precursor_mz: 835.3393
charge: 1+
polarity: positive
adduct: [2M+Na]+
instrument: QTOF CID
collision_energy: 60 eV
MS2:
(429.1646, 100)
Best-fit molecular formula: C21H22N6O3. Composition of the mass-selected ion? C42H44N12NaO6+.
